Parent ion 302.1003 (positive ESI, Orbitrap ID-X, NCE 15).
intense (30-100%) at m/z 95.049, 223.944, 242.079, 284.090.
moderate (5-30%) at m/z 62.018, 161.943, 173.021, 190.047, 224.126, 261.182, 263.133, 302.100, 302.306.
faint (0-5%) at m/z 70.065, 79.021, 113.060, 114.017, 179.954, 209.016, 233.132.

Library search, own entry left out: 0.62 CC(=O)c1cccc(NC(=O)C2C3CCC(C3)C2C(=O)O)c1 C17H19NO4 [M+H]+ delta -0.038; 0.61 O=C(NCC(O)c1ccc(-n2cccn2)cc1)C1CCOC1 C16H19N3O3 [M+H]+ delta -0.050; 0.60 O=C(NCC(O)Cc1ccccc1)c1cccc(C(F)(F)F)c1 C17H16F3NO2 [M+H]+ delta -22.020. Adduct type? [M+H]+. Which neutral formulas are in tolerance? C14H14F3NO3 (+1.5 ppm), C10H24NO3PS2 (-1.7 ppm), C12H16F5NS (+2.2 ppm); 23 CHNOPSFCl formulas within 5 ppm. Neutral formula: C14H14F3NO3. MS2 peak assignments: 284.090 C14H13F3NO2+, 242.079 C12H11F3NO+, 95.049 C6H7O+. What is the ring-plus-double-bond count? 7. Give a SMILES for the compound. O=C(O)CC1(NC(=O)c2cccc(C(F)(F)F)c2)CCC1.
